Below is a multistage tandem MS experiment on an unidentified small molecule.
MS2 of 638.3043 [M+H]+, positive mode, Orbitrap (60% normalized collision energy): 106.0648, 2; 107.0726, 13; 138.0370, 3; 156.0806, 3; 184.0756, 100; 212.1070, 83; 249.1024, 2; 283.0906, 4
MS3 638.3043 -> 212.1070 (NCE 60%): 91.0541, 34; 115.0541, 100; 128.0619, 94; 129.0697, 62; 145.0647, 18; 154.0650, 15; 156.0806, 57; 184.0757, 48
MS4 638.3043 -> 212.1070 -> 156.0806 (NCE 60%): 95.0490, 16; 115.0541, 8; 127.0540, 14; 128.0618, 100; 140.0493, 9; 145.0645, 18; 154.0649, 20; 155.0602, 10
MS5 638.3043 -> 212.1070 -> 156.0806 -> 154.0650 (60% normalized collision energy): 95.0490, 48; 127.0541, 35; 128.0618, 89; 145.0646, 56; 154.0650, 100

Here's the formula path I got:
C38H44N3O4S+ -(C24H30N2O3S)-> C14H14NO+ -(C3H4O)-> C11H10N+ -(H2)-> C11H8N+
{"formula": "C38H43N3O4S", "class": "Organoheterocyclic compounds > Pyridines and derivatives > Phenylpyridines", "smiles": "CCOc1ccc(-c2ccc(Cn3c(CC(C)(C)C(=O)O)c(SC(C)(C)C)c4cc(OCc5ccc(C)cn5)ccc43)cc2)cn1", "name": "Fiboflapon"}
